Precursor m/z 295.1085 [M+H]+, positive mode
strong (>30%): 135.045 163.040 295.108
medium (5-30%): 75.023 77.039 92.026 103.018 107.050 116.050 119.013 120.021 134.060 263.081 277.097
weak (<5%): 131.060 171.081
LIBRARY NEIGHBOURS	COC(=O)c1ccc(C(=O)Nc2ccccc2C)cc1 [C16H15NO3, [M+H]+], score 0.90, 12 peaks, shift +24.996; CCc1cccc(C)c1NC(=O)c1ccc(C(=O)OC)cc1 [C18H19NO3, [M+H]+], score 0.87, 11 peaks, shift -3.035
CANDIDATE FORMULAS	C17H14N2O3 (+2.7 ppm), C15H16F2N2S (+3.4 ppm), C9H18F4N2O2S (-4.4 ppm), C11H16F2N2O5 (-5.1 ppm), C12H15ClN6O (+5.6 ppm); 39 CHNOPSFCl formulas within 10 ppm
FORMULA	C17H14N2O3
SMILES	c1cc(NC(=O)c2cccc(C(=O)OC)c2)c2cc[nH]c2c1
NAME	methyl 3-[(1H-indol-4-yl)carbamoyl]benzoate
INSTRUMENT	Bruker timsTOF Pro 2
COLLISION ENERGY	20/40/60 eV combined
CCS	171.4
